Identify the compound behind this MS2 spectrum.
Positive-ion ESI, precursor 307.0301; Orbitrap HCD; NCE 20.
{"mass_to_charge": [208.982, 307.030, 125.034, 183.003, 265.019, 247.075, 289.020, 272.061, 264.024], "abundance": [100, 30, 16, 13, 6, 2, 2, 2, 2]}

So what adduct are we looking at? [M+H]+
Write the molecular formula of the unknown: C14H11ClN2O2S
Structure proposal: Cc1ccc2c(Cl)c(C(=O)Nc3cc(C)on3)sc2c1
